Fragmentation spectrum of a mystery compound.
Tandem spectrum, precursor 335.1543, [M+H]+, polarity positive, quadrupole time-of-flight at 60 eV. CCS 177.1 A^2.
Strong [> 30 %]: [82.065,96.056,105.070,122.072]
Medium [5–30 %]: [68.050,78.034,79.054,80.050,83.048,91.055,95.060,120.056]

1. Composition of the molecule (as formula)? C16H22N4O2S
2. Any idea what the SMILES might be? Cc1ccc(C)c(S(=O)(=O)CCNC2CCc3ncnn3C2)c1
